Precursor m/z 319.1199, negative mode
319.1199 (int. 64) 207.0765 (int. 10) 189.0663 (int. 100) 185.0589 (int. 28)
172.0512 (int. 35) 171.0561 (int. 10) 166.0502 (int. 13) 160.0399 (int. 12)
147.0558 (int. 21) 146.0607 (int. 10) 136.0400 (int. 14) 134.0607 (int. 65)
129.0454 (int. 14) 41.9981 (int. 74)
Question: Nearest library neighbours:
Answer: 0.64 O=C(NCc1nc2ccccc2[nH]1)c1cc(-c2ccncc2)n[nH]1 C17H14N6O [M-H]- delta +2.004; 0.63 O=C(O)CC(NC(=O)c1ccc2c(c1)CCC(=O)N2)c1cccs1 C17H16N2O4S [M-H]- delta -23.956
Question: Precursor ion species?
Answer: [M-H]-
Question: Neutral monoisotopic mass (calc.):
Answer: 320.1273
Question: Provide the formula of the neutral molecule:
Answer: C18H16N4O2
Question: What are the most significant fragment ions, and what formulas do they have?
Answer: 189.0663 C10H9N2O2-; 185.0589 C10H7N3O-; 172.0512 C9H6N3O-; 171.0561 C10H7N2O-; 146.0607 C9H8NO-; 134.0607 C8H8NO-; 129.0454 C8H5N2-; 41.9981 CNO-
Question: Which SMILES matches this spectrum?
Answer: c1cc2nccnc2cc1C(=O)NCCc1cccc(C(N)=O)c1
Question: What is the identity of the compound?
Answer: N-[2-(3-carbamoylphenyl)ethyl]quinoxaline-6-carboxamide
Question: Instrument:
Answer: Orbitrap ID-X
Question: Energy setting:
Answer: 30% (normalized)
